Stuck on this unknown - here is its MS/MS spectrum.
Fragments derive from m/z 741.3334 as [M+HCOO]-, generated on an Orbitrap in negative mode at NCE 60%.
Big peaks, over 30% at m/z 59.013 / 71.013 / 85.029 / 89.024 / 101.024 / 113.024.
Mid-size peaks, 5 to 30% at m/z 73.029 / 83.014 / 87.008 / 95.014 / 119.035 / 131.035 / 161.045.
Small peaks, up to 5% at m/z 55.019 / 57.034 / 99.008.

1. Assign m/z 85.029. C4H5O2-
2. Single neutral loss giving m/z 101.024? C32H48O13
3. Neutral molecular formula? C35H52O14
4. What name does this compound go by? Xysmalorin
5. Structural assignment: CC12CCC(OC3OC(CO)C(O)C(O)C3OC3OC(CO)C(O)C(O)C3O)CC1=CCC1C2CCC2(C)C(C3=CC(=O)OC3)CCC12O
6. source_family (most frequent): Apocynaceae
